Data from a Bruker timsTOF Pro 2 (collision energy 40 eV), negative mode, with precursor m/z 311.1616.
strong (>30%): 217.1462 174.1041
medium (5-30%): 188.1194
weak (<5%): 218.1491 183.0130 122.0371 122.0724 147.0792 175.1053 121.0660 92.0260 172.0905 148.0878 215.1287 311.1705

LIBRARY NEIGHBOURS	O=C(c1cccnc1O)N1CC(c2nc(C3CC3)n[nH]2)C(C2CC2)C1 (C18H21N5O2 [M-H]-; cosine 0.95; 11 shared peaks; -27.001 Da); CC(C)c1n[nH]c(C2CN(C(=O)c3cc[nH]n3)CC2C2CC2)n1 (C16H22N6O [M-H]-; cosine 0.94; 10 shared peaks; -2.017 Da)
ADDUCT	[M-H]-
CANDIDATE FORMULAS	C16H20N6O (-3.1 ppm), C18H29ClS (+3.3 ppm), C15H25ClN4O (-9.0 ppm); 28 CHNOPSFCl formulas within 10 ppm
FORMULA	C16H20N6O
PRECURSOR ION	C16H19N6O-
GROUPS	amide, pyrrolidine, pyrazole
SMILES	n1[nH]c(C2CN(C(=O)c3cc[nH]n3)CC2C2CC2)nc1C1CC1
NAME	3-cyclopropyl-5-[(3R,4R)-4-cyclopropyl-1-(1H-pyrazole-3-carbonyl)pyrrolidin-3-yl]-1H-1,2,4-triazole
